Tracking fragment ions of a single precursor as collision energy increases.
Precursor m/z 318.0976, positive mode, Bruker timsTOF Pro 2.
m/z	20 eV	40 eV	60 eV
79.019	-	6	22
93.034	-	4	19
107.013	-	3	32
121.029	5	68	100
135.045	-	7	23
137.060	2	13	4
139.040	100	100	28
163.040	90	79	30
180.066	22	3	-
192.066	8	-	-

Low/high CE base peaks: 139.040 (C7H7O3+) / 121.029 (C7H5O2+).
- Ionized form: [M+H]+
- Neutral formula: C16H15NO6
- SMILES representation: c1(C(=O)O)cc(CNC(=O)c2ccc3c(c2)OCCO3)oc1C
